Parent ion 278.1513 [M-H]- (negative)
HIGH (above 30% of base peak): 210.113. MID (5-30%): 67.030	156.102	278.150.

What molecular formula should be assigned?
C14H21N3O3
Proposed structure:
O=C(O)CCC1CCCN(C(=O)CCn2ccnc2)C1
Instrument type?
Bruker timsTOF Pro 2
Collision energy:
20 eV
CCS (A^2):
186.0
